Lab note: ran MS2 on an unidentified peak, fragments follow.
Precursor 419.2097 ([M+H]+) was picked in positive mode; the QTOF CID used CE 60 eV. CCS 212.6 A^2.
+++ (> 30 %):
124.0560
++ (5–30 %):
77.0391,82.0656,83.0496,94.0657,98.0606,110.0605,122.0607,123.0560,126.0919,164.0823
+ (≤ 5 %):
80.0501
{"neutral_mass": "418.2016", "precursor_ion": "C21H28FN4O4+", "diagnostic_ions": "77.0391 = phenyl", "formula": "C21H27FN4O4", "groups": "amide, methoxy, tertiary amine, benzene ring, piperidine, aryl fluoride", "smiles": "c1ccc(NC(=O)CN2CCC(OC)(c3nc(C4CCOCC4)no3)CC2)c(F)c1"}
